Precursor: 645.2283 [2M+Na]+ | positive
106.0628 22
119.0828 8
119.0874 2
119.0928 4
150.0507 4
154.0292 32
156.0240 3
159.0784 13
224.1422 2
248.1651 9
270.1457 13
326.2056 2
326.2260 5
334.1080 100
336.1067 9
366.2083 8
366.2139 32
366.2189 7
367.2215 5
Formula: C15H21NO4S
Smiles: CCc1ccc(CS(=O)(=O)N2C(C)CCC2C(=O)O)cc1
Instrument: Bruker timsTOF Pro 2
Collision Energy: 40 eV
Ccs: 249.0
